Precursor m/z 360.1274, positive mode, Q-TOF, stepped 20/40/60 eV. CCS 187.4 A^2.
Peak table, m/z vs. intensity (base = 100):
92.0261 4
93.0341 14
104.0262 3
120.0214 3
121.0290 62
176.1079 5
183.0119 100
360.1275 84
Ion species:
[M+H]+
What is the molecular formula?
C19H21NO4S
Report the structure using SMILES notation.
COc1ccc2c(c1)CCN(C(=O)c1ccc(S(C)(=O)=O)cc1)CC2
